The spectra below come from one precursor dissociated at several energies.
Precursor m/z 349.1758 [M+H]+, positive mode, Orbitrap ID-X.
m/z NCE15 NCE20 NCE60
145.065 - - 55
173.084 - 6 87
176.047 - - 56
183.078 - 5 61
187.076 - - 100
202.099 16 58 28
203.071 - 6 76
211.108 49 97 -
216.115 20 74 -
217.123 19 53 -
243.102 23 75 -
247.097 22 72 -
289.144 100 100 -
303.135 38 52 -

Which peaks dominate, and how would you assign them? 303.135 C16H19N2O4+, 289.144 C17H21O4+, 247.097 C14H15O4+, 243.102 C15H15O3+, 217.123 C14H17O2+, 216.115 C14H16O2+, 211.108 C10H15N2O3+, 202.099 C13H14O2+. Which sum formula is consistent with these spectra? C18H24N2O5. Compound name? ethyl 4-(2,3-dimethoxyphenyl)-2-oxo-6-propyl-1,2,3,4-tetrahydropyrimidine-5-carboxylate. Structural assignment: CCCC1=C(C(=O)OCC)C(c2cccc(OC)c2OC)NC(=O)N1.
